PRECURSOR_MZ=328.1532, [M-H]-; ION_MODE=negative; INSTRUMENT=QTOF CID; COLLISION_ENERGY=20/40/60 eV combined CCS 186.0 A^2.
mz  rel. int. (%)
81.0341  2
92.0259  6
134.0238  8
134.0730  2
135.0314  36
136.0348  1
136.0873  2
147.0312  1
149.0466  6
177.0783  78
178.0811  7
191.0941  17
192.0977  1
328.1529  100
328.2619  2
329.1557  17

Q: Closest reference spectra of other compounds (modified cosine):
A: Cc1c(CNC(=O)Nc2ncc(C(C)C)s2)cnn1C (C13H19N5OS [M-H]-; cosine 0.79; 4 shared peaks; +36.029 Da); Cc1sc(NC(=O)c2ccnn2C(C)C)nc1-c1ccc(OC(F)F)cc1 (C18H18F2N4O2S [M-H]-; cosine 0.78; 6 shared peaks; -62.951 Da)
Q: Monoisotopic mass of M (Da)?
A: 329.1600
Q: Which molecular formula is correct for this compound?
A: C15H19N7O2
Q: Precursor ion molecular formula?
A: C15H18N7O2-
Q: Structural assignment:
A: Cc1cc(NC(=O)Cn2cnc3c(cnn3C(C)C)c2=O)n(C)n1
